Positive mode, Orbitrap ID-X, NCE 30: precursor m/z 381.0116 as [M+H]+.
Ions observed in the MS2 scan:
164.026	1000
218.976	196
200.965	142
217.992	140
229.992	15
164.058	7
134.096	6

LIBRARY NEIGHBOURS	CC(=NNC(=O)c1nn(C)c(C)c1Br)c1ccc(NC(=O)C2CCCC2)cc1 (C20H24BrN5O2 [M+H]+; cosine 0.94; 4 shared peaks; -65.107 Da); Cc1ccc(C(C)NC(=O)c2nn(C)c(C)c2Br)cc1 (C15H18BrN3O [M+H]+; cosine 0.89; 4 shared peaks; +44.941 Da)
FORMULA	C15H14BrClN4O
FRAGMENTS	217.992 C6H9BrN3O+; 200.965 C6H6BrN2O+; 164.026 C9H7ClN+
NAME	4-bromo-N-[(5-chloro-1H-indol-2-yl)methyl]-1,5-dimethyl-1H-pyrazole-3-carboxamide
SMILES	Cc1c(Br)c(C(=O)NCc2cc3cc(Cl)ccc3[nH]2)nn1C
